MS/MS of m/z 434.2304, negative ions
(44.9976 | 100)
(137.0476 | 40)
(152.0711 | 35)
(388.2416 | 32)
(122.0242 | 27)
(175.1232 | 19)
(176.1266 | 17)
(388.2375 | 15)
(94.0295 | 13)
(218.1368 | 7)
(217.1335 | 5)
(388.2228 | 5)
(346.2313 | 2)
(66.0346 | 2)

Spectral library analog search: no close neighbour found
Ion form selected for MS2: [M+HCOO]-
Neutral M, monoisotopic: 389.2315
Formula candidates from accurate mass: C14H31N9O2S (+0.1 ppm), C21H37ClFNS (+0.7 ppm), C21H31N3O4 (+1.9 ppm), C24H30F3N (-2.2 ppm), C11H29F2N9O4 (+2.9 ppm); 22 CHNOPSFCl formulas within 5 ppm
Based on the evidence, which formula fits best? C21H31N3O4
Neutral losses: CH2O2 (formic acid from the adduct) to 388.2228
Putative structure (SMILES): COc1cccc(NC(=O)NC2CC3CCC(C2)N3C2CCOCC2)c1OC
Which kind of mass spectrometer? Orbitrap ID-X, MSn scans merged into one pseudo-MS2
Which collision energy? stepped or merged NCE 15/20/40/60
